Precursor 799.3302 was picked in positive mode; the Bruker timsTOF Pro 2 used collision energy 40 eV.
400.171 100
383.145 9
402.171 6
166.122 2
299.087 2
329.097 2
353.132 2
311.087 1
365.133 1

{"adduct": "[2M+H]+", "formula": "C18H26FN3O4S", "precursor_ion": "C36H53F2N6O8S2+", "smiles": "CC(=O)Nc1cc(S(=O)(=O)N2CCCCC2C2CC(N)CCO2)ccc1F"}
